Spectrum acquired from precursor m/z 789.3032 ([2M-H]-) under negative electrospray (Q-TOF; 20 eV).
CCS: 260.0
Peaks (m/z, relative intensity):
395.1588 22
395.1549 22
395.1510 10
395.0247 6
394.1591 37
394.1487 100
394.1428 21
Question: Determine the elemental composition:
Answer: C18H20F3N5O2
